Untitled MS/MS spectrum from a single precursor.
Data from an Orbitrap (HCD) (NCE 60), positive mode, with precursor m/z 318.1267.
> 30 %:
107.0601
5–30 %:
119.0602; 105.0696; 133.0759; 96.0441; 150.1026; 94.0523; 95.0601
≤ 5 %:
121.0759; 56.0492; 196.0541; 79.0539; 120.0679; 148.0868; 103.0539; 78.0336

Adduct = [M+H]+
Formula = C16H19N3O2S
Smiles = O=S(=O)(CCc1ccccc1)NC1CN(c2ccccn2)C1
